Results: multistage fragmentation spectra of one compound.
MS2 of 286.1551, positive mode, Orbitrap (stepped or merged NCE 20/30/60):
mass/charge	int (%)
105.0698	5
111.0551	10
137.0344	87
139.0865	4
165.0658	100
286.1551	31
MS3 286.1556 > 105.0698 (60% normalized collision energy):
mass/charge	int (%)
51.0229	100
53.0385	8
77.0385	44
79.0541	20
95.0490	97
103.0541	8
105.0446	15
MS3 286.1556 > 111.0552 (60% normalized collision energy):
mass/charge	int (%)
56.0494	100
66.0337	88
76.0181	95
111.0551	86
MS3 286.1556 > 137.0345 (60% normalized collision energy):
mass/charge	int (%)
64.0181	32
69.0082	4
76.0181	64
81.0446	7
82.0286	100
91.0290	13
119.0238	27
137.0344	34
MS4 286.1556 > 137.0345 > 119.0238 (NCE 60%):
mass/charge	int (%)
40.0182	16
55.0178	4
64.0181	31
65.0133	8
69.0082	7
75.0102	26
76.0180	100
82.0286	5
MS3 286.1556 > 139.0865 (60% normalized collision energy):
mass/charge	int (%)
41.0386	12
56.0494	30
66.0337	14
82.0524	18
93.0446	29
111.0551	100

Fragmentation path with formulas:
C16H20N3O2+ -(C8H11N3O2)-> C8H9+
C16H20N3O2+ -(C11H13NO)-> C5H7N2O+
C16H20N3O2+ -(C10H15N)-> C6H5N2O2+ -(H2O)-> C6H3N2O+
C16H20N3O2+ -(C9H9NO)-> C7H11N2O+
Fragmented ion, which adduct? [M+H]+. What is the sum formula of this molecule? C16H19N3O2. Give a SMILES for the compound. CCn1cc(NC(=O)NC(C)c2ccccc2)ccc1=O.
